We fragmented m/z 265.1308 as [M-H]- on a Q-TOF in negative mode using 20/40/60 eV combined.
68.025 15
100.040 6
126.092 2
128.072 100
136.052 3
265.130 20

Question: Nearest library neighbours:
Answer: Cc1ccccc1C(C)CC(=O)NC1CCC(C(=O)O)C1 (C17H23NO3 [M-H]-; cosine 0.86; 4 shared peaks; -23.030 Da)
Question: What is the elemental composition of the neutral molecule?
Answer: C12H18N4O3
Question: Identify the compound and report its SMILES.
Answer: O=C(O)CN(C(=O)CCCn1cncn1)C1CCC1
